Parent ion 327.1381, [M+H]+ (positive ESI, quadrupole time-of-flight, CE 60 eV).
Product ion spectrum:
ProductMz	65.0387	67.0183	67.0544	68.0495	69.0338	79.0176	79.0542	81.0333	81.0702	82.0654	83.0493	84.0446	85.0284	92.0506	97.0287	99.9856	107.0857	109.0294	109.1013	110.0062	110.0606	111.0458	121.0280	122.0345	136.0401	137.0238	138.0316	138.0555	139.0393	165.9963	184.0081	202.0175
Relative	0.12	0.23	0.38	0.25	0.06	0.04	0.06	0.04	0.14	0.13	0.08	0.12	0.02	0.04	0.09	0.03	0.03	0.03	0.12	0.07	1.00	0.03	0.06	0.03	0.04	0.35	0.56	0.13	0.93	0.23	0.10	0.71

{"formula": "C15H22N2O4S", "groups": "amide; sulfonamide; furan", "smiles": "Cc1oc(C)c(S(N)(=O)=O)c1C(=O)NCCC1=CCCCC1"}
